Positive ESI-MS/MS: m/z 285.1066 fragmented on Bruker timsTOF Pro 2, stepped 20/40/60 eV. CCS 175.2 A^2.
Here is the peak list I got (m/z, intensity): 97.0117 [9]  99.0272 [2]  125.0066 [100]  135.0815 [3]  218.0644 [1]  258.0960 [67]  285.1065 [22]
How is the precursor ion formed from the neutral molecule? [M+H]+. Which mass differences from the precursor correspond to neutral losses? CHN (hydrogen cyanide) to 258.0960. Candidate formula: C16H16N2OS. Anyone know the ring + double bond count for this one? 10. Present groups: amide; nitrile; benzene ring; thiophene. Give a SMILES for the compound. Cc1ccsc1C(=O)Nc1ccc(C(C)(C)C#N)cc1.
